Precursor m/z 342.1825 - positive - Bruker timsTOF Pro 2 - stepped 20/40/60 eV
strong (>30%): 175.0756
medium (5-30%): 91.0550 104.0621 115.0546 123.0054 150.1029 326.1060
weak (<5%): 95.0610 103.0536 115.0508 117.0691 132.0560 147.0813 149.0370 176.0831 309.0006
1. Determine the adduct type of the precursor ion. [M+H]+
2. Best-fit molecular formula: C19H23N3O3
3. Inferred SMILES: COc1ccc(C(=O)NC2CCOC2c2cnn(C)c2)cc1C1CC1
